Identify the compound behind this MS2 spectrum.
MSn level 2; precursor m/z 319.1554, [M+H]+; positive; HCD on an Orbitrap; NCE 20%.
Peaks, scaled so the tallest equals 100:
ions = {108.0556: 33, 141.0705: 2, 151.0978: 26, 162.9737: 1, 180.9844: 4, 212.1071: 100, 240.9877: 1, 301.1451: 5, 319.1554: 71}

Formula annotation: C19H18N4O
Write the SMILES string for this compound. O=C(Cc1cccc2ccccc12)NCCn1ccn2nccc12
